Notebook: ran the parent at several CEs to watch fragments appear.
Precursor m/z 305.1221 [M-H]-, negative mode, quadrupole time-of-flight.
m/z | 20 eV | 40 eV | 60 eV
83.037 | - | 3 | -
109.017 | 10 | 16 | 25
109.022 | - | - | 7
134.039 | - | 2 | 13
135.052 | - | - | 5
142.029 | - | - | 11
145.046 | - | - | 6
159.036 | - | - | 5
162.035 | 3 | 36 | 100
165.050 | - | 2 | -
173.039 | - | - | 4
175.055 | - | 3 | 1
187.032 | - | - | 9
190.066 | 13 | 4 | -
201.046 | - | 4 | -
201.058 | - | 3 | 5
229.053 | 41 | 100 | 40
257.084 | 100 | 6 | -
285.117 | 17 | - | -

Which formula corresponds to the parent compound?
C15H16F2N4O
What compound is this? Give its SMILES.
CCn1cnnc1NC(=O)C1(c2ccc(F)cc2F)CCC1
